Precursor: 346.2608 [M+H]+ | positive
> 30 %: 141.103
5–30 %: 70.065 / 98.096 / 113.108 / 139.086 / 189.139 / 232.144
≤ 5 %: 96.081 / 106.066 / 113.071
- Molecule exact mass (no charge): 345.2529
- What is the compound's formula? C19H31N5O
- Main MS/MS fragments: 232.144 C13H18N3O+, 189.139 C12H17N2+, 141.103 C7H13N2O+, 139.086 C7H11N2O+, 113.108 C6H13N2+, 98.096 C6H12N+, 96.081 C6H10N+, 70.065 C4H8N+
- Annotated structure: CN1CCC(NC(=O)NC2CCN(CCc3ccncc3)CC2)CC1
- Which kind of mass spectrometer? Bruker timsTOF Pro 2
- CE: 40 eV
- Collision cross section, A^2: 183.2
